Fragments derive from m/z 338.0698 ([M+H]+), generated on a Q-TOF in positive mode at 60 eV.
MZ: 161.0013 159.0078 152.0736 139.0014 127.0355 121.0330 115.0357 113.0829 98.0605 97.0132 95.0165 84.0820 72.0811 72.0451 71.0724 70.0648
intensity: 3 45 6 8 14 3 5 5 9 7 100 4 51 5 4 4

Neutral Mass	337.0618
Formula	C13H17F2NO3S2
Smiles	CC(CS(C)(=O)=O)N(C)C(=O)CSc1ccc(F)c(F)c1
